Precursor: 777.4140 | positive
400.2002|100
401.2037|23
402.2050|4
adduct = [2M+Na]+
formula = C20H28FN3O3
precursor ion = C40H56F2N6NaO6+
instrument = Bruker timsTOF Pro 2
collision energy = 20 eV
ccs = 282.9
